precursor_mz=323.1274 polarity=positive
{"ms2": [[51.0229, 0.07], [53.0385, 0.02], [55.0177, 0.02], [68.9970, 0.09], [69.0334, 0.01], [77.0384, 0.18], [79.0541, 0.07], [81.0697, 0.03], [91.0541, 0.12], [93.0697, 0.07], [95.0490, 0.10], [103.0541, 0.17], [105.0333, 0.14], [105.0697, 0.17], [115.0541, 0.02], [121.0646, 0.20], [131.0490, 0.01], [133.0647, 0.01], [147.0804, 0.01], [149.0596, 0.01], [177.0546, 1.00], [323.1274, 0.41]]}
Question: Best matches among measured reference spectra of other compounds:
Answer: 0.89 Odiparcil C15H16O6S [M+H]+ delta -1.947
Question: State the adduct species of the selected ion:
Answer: [M+H]+
Question: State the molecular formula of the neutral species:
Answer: C20H18O4
Question: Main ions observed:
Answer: 177.0546 C10H9O3+, 121.0646 C8H9O+, 105.0697 C8H9+, 103.0541 C8H7+, 77.0384 C6H5+
Question: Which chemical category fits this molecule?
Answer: Organic oxygen compounds / Organooxygen compounds
Question: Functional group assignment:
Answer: ketone; benzene ring
Question: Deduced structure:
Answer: CCC(Oc1ccc2c(C)cc(=O)oc2c1)C(=O)c1ccccc1
Question: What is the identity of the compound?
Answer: 7-(1-benzoylpropoxy)-4-methyl-2H-chromen-2-one
Question: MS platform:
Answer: Orbitrap ID-X, MSn scans merged into one pseudo-MS2
Question: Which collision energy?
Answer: stepped or merged NCE 20/30/40/60
